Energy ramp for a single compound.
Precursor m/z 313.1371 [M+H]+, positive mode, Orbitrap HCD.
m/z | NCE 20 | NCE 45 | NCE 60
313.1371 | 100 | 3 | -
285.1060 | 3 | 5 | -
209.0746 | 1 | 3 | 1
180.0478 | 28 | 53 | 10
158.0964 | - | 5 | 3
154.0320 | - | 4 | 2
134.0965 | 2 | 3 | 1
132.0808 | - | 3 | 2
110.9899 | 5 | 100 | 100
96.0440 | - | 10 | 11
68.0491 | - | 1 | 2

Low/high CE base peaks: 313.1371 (C18H21N2OS+) / 110.9899 (C5H3OS+).
FRAGMENTS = 180.0478 C9H10NOS+, 110.9899 C5H3OS+, 96.0440 C5H6NO+
FORMULA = C18H20N2OS
SMILES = O=C(c1ccsc1)N1CCC(N2CCc3ccccc3C2)C1
